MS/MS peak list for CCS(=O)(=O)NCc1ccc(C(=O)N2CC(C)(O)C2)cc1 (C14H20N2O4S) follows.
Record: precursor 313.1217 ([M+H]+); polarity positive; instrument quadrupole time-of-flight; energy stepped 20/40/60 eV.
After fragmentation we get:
(313.122 100)  (132.045 75)  (226.054 47)  (104.050 35)  (77.039 13)  (118.042 7)  (146.061 7)  (105.034 4)  (90.047 3)  (119.073 3)  (118.066 3)  (91.055 3)  (204.103 2)  (176.108 2)
